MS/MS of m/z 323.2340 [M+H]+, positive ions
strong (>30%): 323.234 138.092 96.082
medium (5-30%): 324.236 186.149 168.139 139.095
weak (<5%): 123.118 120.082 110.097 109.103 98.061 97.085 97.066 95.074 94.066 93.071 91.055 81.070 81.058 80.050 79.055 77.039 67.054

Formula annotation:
C18H30N2O3
Which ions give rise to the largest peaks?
186.149 C10H20NO2+, 168.139 C10H18NO+, 138.092 C8H12NO+, 96.082 C6H10N+, 80.050 C5H6N+
Substructures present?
amide, alcohol, long alkyl chain
Report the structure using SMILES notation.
Cc1noc(C)c1C(C)(C)NC(=O)C(O)C1CCCCCCC1
Putative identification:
2-cyclooctyl-N-[2-(3,5-dimethyl-1,2-oxazol-4-yl)propan-2-yl]-2-hydroxyacetamide
Instrument:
Bruker timsTOF Pro 2
Energy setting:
stepped 20/40/60 eV
Collision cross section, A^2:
182.3
